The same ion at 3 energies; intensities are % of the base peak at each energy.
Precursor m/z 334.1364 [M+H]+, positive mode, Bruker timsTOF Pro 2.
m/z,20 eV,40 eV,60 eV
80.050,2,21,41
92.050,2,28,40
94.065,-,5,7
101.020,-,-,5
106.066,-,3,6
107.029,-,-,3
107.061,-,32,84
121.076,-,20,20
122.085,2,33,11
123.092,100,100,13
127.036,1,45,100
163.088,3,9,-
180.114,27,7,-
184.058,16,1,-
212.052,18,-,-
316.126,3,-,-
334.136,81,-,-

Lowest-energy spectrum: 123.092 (C7H11N2+) on top. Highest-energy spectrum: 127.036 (C7H5F2+) on top.
FRAGMENTS: 212.052 C10H8F2NO2+, 184.058 C9H8F2NO+, 127.036 C7H5F2+, 123.092 C7H11N2+, 121.076 C7H9N2+, 80.050 C5H6N+
FORMULA: C17H17F2N3O2
SMILES: CN(Cc1ccncc1)C(=O)CNC(=O)Cc1c(F)cccc1F
NAME: 2-(2,6-difluorophenyl)-N-({methyl[(pyridin-4-yl)methyl]carbamoyl}methyl)acetamide
